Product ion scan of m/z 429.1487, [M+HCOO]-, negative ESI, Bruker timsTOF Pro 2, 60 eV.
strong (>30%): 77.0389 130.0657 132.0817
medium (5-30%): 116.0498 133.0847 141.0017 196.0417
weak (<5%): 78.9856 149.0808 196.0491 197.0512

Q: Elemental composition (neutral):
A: C21H24N2O3S
Q: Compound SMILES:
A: O=C(NC(Cc1ccccc1)C1CC1)N1CCS(=O)(=O)c2ccccc2C1
